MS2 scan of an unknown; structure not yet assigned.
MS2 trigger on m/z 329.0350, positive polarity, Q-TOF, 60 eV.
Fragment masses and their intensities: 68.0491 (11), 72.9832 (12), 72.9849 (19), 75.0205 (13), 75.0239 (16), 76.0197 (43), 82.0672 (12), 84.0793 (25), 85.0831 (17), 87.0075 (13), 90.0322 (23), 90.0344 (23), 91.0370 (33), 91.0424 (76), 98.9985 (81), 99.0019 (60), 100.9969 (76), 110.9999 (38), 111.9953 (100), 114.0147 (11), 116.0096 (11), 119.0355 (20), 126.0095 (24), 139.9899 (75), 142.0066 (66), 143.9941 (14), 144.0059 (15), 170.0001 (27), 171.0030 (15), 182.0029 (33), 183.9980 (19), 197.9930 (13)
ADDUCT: [M+H-H2O]+
NEUTRAL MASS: 346.0390
PRECURSOR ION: C13H14ClN2O4S+
FORMULA: C13H15ClN2O5S
SMILES: Clc1cc2c(cc1S(=O)(=O)N1CCC1(C)CO)OCC(=O)N2
